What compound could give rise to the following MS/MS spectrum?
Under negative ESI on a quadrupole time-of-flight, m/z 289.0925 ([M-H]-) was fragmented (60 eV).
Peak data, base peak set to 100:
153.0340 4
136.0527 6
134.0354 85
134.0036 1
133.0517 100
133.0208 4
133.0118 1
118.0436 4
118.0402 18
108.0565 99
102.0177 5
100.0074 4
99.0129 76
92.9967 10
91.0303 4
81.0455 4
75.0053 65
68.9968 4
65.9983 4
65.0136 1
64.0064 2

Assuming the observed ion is [M-H]-, M is 289.0925 + 1.0073 = 290.0998 Da.
Taking C11H13F3N4O2 from the 34 candidates at 10 ppm (+2.5 ppm error, RDBE 6).
Main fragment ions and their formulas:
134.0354 C6H4N3O-, loss of C5H8F3NO
133.0517 C6H5N4-, loss of C5H7F3O2
118.0402 C6H4N3-, loss of C5H8F3NO2
108.0565 C5H6N3-, loss of C6H6F3NO2
75.0053 C3HF2-, loss of C8H11FN4O2
Parts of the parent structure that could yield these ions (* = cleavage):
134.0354 *C(=O)Nc1ccnnc1C
108.0565 *Nc1ccnnc1C
Confirmed: COC1(C(F)(F)F)CN(C(=O)Nc2ccnnc2C)C1 (C11H13F3N4O2).
